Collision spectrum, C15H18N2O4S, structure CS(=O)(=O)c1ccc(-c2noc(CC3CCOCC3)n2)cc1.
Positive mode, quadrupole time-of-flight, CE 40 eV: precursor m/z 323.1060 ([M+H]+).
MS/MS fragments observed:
|M/Z|Rel. Int.|
|:---|:---|
|79.0549|5|
|81.0706|9|
|83.0499|100|
|118.0528|6|
|197.0384|5|
|209.0389|2|
|223.0176|8|
Ion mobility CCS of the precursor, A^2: 178.8
